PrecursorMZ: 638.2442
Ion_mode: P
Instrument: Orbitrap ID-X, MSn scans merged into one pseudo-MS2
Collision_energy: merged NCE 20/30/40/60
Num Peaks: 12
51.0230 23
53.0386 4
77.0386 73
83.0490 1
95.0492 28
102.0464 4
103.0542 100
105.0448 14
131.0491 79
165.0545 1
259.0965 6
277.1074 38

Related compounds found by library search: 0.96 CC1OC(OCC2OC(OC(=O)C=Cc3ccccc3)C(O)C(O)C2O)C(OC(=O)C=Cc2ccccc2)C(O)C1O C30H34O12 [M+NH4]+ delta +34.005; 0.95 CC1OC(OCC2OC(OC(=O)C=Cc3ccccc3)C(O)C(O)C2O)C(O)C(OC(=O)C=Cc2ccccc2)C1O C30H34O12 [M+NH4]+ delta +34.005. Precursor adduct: [M+NH4]+. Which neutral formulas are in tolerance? C30H36O14 (-0.2 ppm), C29H34F2N4O7S (-2.0 ppm), C34H33N6O2PS (-3.2 ppm); 440 CHNOPSFCl formulas within 5 ppm. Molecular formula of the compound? C30H36O14. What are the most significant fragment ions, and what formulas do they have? 277.1074 C15H17O5+; 259.0965 C15H15O4+; 131.0491 C9H7O+; 103.0542 C8H7+; 95.0492 C6H7O+; 77.0386 C6H5+; 53.0386 C4H5+; 51.0230 C4H3+. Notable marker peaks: 77.0386 = phenyl. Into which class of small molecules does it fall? Prenol lipids / Terpene glycosides. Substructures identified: ester; ketone; alcohol; glycoside; benzene ring. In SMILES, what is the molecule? CC1=CC(=O)C2(OC3OC(C)C(O)C(O)C3OC(=O)C=Cc3ccccc3)C=COC(OC3OC(CO)C(O)C(O)C3O)C12.
